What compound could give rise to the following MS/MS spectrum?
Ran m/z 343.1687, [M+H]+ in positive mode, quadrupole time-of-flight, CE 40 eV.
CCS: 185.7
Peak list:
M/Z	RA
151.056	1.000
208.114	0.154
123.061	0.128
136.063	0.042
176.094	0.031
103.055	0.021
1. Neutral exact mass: 342.1604
2. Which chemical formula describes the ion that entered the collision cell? C17H20FN6O+
3. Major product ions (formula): 208.114 C12H15FNO+, 151.056 C9H8FO+, 123.061 C8H8F+
4. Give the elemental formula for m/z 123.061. C8H8F+
5. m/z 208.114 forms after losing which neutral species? C5H5N5
6. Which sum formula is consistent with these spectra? C17H19FN6O
7. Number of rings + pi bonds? 11
8. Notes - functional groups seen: amide; aniline nitrogen; benzene ring; imidazole; pyrimidine; aryl fluoride
9. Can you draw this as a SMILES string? Cc1cc(C(=O)NCCCn2cnc3c(N)ncnc32)cc(C)c1F
